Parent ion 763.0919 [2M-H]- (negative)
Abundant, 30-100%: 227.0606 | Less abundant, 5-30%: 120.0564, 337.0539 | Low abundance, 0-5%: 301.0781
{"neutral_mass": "382.0503", "formula": "C15H15ClN4O4S", "smiles": "O=C(O)c1cc(Cl)cc(S(=O)(=O)N2CCN(c3cnccn3)CC2)c1", "instrument": "Bruker timsTOF Pro 2", "collision_energy": "60 eV", "ccs": "255.6"}
